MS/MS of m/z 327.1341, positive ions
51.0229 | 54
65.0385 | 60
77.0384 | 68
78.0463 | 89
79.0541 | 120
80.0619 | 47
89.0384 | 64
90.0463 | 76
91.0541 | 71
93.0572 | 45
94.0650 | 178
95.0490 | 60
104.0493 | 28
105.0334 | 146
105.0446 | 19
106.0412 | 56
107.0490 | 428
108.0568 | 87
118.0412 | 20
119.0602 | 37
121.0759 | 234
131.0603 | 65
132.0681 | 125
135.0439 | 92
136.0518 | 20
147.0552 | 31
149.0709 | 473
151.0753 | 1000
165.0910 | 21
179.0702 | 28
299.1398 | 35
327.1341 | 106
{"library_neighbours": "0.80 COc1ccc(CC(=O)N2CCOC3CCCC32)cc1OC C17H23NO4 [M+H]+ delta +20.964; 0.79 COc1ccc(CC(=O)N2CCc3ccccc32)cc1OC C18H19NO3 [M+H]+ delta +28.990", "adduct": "[M+H]+", "candidate_formulas": "C18H18N2O4 (+0.5 ppm), C11H15F5N6 (-3.1 ppm), C13H27ClN2OS2 (+4.6 ppm); 25 CHNOPSFCl formulas within 5 ppm", "formula": "C18H18N2O4", "fragments": "151.0753 C9H11O2+, 149.0709 C8H9N2O+, 121.0759 C7H9N2+, 107.0490 C7H7O+, 94.0650 C6H8N+", "smiles": "COc1ccc(CC(=O)N2CC(=O)Nc3ccccc32)cc1OC", "instrument": "Orbitrap ID-X, MSn scans merged into one pseudo-MS2", "collision_energy": "stepped or merged NCE 20/30/40/60"}
